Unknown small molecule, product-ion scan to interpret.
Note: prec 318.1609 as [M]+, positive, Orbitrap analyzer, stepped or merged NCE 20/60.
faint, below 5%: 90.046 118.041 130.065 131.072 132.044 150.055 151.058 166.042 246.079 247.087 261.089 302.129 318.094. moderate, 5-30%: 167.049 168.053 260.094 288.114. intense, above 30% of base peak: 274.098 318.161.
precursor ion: C20H20N3O+
fragments: 288.114 C18H14N3O+, 274.098 C17H12N3O+, 260.094 C17H12N2O+
formula: C20H20N3O+
class: Benzoxazines / Phenoxazines
groups: aniline nitrogen, benzene ring
name: nile blue(1+)
smiles: CC[N+](CC)=c1ccc2nc3c(cc(N)c4ccccc43)oc-2c1
